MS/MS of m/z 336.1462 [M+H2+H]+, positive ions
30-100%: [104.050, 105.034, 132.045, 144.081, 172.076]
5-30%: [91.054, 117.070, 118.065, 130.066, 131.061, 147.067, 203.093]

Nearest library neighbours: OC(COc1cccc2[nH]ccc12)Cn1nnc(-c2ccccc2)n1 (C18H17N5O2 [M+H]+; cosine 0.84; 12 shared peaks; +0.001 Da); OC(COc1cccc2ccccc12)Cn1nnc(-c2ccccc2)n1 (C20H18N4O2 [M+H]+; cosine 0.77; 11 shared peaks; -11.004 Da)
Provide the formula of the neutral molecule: C17H20ClN3O2
Identify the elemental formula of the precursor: C17H23ClN3O2+
For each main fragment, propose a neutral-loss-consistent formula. 172.076 C11H10NO+, 144.081 C10H10N+, 132.045 C8H6NO+, 131.061 C8H7N2+, 130.066 C9H8N+, 118.065 C8H8N+, 104.050 C7H6N+
Proposed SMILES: Clc1ccc(NC2(c3noc(C4CCCCO4)n3)CCC2)cc1
MS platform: Bruker timsTOF Pro 2
CE: 40 eV
Collision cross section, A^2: 168.9
